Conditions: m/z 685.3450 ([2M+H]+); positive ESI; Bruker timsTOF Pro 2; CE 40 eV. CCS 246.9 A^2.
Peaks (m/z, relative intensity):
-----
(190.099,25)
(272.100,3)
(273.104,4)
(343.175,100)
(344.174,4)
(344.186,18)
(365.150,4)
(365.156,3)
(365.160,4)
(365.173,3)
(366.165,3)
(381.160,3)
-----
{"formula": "C18H22N4O3", "smiles": "CC(C)N1CC(C(=O)N(C)Cc2nc3ccccc3c(=O)[nH]2)CC1=O"}
